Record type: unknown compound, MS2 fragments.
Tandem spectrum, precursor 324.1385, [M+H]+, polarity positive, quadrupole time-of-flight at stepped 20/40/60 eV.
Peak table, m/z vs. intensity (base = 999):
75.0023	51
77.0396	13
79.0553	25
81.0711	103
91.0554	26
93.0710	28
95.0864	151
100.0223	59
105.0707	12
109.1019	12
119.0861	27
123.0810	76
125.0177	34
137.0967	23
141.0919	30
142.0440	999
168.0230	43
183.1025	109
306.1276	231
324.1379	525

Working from [M+H]+: M = 324.1385 - 1.0073 = 323.1312 Da.
At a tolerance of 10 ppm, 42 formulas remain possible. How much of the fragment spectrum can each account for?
C12H22FN3O4S -0.9 ppm, 98%
C15H21N3O3S +2.7 ppm, 100%
C11H20F2N5O2P -3.2 ppm, 98%
C9H22N7O2PS +5.9 ppm, 100%
C12H19F2N3O5 +6.0 ppm, 98%
Parsimony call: C15H21N3O3S (+2.7 ppm, RDBE 7) beats C9H22N7O2PS, which covers the fragments equally but needs more heteroatom kinds.
Product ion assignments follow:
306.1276 C15H20N3O2S+, loss of water (H2O)
183.1025 C10H15O3+, loss of C5H7N3S
168.0230 C6H6N3OS+, loss of C9H16O2
142.0440 C5H8N3S+, loss of C10H14O3
141.0919 C8H13O2+, loss of C7H9N3OS
125.0177 C5H5N2S+, loss of C10H17NO3
123.0810 C8H11O+, loss of C7H11N3O2S
95.0864 C7H11+, loss of C8H11N3O3S
81.0711 C6H9+, loss of C9H13N3O3S
Interpreted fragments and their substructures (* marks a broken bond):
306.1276 *C(=O)CC1(CC(=O)Nc2nnc(C3CC3)s2)CCCCC1
183.1025 *C(=O)CC1(CC(=O)O)CCCCC1
168.0230 *C(=O)Nc1nnc(C2CC2)s1
142.0440 *Nc1nnc(C2CC2)s1
It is 2-(1-{[(5-cyclopropyl-1,3,4-thiadiazol-2-yl)carbamoyl]methyl}cyclohexyl)acetic acid, C15H21N3O3S; SMILES string O=C(O)CC1(CC(=O)Nc2nnc(C3CC3)s2)CCCCC1.
